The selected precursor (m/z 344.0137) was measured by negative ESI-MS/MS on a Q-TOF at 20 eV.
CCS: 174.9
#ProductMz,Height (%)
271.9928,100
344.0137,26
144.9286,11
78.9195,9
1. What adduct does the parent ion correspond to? [M-H]-
2. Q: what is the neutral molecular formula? C13H16BrNO5
3. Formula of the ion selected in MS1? C13H15BrNO5-
4. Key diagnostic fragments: 78.9195 = bromide
5. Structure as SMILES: O=C(O)CCN(CC1CCCO1)C(=O)c1ccc(Br)o1
